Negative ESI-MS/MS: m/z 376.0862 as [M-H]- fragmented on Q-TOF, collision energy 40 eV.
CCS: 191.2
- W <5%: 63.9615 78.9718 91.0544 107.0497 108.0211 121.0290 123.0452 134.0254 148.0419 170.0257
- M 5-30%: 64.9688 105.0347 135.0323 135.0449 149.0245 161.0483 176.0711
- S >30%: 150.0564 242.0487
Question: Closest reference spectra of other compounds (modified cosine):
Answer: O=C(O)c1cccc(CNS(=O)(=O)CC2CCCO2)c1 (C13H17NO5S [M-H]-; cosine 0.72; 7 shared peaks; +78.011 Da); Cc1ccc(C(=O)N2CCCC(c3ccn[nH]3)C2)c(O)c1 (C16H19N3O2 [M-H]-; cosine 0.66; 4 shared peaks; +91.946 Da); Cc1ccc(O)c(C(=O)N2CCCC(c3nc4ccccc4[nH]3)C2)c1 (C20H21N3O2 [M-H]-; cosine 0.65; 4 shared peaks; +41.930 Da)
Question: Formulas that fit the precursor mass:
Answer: C18H19NO6S (+0.4 ppm), C10H23N3O8S2 (+2.2 ppm), C12H20F4N3O2PS (-4.0 ppm); 130 CHNOPSFCl formulas within 10 ppm
Question: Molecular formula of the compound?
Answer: C18H19NO6S
Question: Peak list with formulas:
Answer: 242.0487 C10H12NO4S-; 176.0711 C10H10NO2-; 150.0564 C8H8NO2-; 135.0449 C8H7O2-; 105.0347 C7H5O-
Question: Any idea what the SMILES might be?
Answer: COc1cccc2c1OCCC2NS(=O)(=O)Cc1ccc(C(=O)O)cc1
